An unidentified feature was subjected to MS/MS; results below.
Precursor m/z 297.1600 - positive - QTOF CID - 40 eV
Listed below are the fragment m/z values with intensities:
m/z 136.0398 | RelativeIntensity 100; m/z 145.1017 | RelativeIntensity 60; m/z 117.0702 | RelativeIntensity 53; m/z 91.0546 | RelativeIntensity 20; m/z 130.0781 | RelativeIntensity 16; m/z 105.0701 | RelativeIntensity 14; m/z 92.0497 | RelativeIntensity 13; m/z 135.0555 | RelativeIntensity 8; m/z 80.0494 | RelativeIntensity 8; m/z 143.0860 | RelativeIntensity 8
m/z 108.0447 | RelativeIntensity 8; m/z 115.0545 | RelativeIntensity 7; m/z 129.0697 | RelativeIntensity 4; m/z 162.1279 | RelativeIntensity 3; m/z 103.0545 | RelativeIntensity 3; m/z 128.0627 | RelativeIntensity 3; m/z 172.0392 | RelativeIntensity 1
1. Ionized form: [M+H]+
2. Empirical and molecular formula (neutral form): C18H20N2O2
3. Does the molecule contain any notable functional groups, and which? amide; benzene ring; pyridine
4. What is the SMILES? CCC1c2ccccc2CCN1C(=O)c1c[nH]c(C)cc1=O
